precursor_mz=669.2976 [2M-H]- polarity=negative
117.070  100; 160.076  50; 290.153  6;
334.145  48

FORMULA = C21H21NO3
PRECURSOR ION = C42H41N2O6-
RDBE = 12
GROUPS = carboxylic acid; amide; benzene ring; pyrrolidine
SMILES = O=C(O)C1CN(C(=O)c2ccc3c(c2)CCC3)CC1c1ccccc1
INSTRUMENT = Bruker timsTOF Pro 2
COLLISION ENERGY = 60 eV
CCS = 259.9
